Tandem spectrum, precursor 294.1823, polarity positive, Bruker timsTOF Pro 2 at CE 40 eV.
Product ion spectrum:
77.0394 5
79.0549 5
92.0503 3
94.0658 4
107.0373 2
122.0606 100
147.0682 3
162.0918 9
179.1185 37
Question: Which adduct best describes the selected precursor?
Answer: [M+H]+
Question: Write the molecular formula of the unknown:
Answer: C15H23N3O3
Question: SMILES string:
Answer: CCC(NCc1cccc(OC)n1)C(=O)N1CCOCC1
